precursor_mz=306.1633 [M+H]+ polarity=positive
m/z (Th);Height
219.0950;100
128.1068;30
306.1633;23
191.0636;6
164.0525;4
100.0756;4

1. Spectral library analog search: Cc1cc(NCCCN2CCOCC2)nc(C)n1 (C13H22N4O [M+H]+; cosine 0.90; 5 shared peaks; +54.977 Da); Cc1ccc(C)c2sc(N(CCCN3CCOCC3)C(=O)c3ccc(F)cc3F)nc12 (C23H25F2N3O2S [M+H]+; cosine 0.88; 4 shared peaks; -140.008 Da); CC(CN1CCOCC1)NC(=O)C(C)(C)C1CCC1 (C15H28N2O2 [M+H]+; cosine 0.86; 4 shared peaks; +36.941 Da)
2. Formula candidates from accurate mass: C16H23N3OS (-0.5 ppm), C11H23F4N3S (+3.7 ppm), C13H24FN3O2S (-4.3 ppm); 9 CHNOPSFCl formulas within 5 ppm
3. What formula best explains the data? C16H23N3OS
4. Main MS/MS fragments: 219.0950 C12H15N2S+; 191.0636 C10H11N2S+; 164.0525 C9H10NS+; 128.1068 C7H14NO+; 100.0756 C5H10NO+
5. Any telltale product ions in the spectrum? 100.0756 = methylene-morpholinium
6. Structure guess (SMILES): Cc1ccc2sc(NCCCN3CCOCC3)nc2c1C
7. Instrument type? Orbitrap ID-X
8. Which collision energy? NCE 30%
